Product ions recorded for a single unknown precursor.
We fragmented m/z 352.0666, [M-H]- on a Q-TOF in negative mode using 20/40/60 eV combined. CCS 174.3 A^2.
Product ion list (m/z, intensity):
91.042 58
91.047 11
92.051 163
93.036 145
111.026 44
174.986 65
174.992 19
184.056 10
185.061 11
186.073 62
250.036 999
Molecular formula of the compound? C16H16FNO5S
Output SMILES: C(C)(O)CN(c1ccccc1)S(=O)(=O)c1ccc(F)c(C(=O)O)c1
Which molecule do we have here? 2-fluoro-5-[(2-hydroxypropyl)(phenyl)sulfamoyl]benzoic acid
